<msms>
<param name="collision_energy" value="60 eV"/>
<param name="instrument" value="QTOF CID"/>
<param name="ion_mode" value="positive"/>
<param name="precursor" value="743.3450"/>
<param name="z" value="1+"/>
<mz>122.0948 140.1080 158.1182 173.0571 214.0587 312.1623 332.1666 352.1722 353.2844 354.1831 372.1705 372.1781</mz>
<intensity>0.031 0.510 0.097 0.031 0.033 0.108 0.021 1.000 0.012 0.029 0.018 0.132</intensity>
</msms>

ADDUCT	[2M+Na]+
FORMULA	C19H22F2N4O
SMILES	FC(F)C1CCC(NC(=O)N2Cc3cnn(-c4ccccc4)c3C2)CC1
